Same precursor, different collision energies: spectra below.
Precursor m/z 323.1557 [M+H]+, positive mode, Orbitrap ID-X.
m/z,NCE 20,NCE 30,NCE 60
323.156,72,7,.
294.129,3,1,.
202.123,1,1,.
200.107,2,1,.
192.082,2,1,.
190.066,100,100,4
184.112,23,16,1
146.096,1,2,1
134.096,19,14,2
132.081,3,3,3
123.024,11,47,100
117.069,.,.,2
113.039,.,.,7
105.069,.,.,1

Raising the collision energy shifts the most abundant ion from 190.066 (C11H9FNO+) to 123.024 (C7H4FO+).
Base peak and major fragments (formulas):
190.066 C11H9FNO+, 184.112 C13H14N+, 134.096 C9H12N+, 123.024 C7H4FO+
Best-fit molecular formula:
C20H19FN2O
Structure, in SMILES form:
O=C(NCC#CCN1CCc2ccccc2C1)c1cccc(F)c1
